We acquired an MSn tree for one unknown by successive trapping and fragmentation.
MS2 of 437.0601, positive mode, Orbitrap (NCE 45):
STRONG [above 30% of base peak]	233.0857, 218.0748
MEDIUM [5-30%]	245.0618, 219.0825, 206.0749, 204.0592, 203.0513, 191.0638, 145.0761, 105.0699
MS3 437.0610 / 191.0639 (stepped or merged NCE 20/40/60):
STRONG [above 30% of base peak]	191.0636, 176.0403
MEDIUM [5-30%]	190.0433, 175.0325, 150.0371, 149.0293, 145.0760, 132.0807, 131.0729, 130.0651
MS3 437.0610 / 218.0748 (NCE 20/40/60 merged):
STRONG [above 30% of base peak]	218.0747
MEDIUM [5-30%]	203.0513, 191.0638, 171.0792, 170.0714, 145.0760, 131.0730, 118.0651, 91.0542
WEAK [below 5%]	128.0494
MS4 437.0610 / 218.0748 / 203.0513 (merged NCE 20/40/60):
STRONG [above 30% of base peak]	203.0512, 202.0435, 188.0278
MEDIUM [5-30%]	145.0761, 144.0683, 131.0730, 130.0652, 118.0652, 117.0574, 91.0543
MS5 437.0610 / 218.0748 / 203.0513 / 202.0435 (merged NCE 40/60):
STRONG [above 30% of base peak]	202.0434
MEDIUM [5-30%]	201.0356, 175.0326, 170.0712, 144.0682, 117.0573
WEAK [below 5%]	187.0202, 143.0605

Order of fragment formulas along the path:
C19H19Cl2N4O2S+, minus C8H7Cl2NO2 gives C11H12N3S+, minus CH3 gives C10H9N3S+, minus H gives C10H8N3S+
Note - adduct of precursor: [M+H]+. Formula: C19H18Cl2N4O2S. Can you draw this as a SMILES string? c1ccc(-n2c(CNC(=O)COc3ccc(Cl)cc3Cl)nnc2SC)cc1C.
